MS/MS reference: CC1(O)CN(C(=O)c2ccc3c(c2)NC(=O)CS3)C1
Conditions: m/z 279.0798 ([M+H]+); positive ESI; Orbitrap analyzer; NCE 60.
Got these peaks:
[43.0177]=43 <C2H3O+>
[122.0055]=1000 <C6H4NS+>
[135.0437]=87
[136.0212]=33 <C7H6NS+>
[164.0161]=68 <C8H6NOS+>
[182.0267]=290
[192.0110]=410 <C9H6NO2S+>
